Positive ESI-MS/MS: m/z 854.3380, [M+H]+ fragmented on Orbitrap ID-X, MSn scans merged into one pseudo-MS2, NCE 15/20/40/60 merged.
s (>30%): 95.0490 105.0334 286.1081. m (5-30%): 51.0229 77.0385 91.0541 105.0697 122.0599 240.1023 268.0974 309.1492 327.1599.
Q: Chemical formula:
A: C47H51NO14
Q: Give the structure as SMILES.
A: CC(=O)OC1C(=O)C2(C)C(O)CC3OCC3(OC(C)=O)C2C(OC(=O)c2ccccc2)C2(O)CC(OC(=O)C(O)C(NC(=O)c3ccccc3)c3ccccc3)C(C)=C1C2(C)C
Q: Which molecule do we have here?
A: 7-Epitaxol
